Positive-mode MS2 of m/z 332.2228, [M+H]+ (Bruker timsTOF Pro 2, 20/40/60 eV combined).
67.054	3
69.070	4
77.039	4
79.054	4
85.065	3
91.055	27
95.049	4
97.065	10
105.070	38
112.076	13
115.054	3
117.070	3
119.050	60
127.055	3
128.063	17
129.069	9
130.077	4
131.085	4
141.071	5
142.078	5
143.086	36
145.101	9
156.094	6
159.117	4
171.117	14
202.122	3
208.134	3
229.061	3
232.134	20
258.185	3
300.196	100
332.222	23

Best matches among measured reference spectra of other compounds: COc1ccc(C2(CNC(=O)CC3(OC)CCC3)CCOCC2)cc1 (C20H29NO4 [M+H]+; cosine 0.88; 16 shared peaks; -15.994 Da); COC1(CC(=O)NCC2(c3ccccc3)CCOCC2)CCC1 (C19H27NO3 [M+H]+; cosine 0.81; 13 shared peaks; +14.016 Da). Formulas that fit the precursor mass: C20H29NO3 (+2.4 ppm), C15H30ClN5O (+4.9 ppm), C15H27F2N5O (-8.6 ppm); 13 CHNOPSFCl formulas within 10 ppm. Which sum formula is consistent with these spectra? C20H29NO3. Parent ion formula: C20H30NO3+. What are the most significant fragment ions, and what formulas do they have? 300.196 C19H26NO2+, 143.086 C11H11+, 105.070 C8H9+. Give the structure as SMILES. COC1(CC(=O)NCC2(c3ccccc3C)CCOCC2)CCC1.
